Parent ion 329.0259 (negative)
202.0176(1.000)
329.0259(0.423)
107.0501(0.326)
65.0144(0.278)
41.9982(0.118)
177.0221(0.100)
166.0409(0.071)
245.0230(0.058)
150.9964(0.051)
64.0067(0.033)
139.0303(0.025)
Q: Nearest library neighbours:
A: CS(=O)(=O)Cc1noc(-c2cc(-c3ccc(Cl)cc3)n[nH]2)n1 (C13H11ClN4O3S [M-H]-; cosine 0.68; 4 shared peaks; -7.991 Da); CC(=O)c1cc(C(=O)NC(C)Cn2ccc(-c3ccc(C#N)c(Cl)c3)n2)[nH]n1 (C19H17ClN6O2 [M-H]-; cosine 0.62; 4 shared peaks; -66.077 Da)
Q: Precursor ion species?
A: [M-H]-
Q: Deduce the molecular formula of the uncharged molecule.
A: C15H11ClN4OS
Q: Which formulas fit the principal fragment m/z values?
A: 202.0176 C10H5ClN3-; 177.0221 C9H6ClN2-; 166.0409 C10H4N3-; 65.0144 C3HN2-; 41.9982 CNO-
Q: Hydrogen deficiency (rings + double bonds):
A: 12
Q: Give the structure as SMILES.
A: c1(C=NNC(=O)c2cccs2)cn[nH]c1-c1ccc(Cl)cc1
Q: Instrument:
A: Orbitrap ID-X, MSn scans merged into one pseudo-MS2
Q: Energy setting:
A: NCE 20/30/40/60 merged
